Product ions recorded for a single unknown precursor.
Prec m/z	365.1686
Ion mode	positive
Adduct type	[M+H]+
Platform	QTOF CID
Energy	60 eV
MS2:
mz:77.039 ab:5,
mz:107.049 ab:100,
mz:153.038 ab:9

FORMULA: C22H24N2OS
SMILES: Cc1[nH]c2ccccc2c1C1=CCN(Cc2ccc(S(C)=O)cc2)CC1
NAME: 3-{1-[(4-methanesulfinylphenyl)methyl]-1,2,3,6-tetrahydropyridin-4-yl}-2-methyl-1H-indole
